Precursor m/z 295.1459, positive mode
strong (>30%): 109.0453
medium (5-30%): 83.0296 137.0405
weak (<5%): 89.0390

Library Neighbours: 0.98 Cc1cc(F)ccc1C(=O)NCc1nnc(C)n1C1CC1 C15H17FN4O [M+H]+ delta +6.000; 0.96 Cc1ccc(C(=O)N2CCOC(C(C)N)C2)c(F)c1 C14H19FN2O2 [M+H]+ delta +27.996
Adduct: [M+H]+
Neutral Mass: 294.1380
Formula: C15H19FN2O3
Precursor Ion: C15H20FN2O3+
Diagnostic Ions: 109.0453 = fluorobenzyl
Rdbe: 7
Smiles: Cc1cc(C(=O)N2CCCN(CC(=O)O)CC2)ccc1F
Instrument: Bruker timsTOF Pro 2
Collision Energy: 60 eV
Ccs: 168.1
